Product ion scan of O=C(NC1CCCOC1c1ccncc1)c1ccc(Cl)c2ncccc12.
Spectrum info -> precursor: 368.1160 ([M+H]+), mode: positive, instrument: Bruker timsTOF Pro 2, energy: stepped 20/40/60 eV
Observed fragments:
Abundant (30-100%): 162.0924 [C10H12NO+], 134.0608 [C8H8NO+]. Less abundant (5-30%): 368.1169 [C20H19ClN3O2+], 106.0657 [C7H8N+].
